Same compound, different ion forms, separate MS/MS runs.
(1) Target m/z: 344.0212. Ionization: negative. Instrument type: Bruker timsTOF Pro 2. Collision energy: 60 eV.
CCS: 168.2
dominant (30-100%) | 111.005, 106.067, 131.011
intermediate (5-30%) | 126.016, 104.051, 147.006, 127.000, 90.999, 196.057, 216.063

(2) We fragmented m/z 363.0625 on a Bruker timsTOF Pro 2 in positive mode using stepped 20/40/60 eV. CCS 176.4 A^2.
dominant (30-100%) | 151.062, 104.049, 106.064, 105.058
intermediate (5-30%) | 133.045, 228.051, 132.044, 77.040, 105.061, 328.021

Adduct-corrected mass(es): 345.0285 from 344.0212 as [M-H]-, 345.0287 from 363.0625 as [M+NH4]+.
{"formula": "C14H10F3NO4S", "fragments": "from the [M-H]- precursor, 131.011 C6H2F3-; 111.005 C6HF2-; 104.051 C7H6N-; 90.999 C6F-", "smiles": "Cc1ccc(NS(=O)(=O)c2cc(F)c(F)cc2F)cc1C(=O)O"}
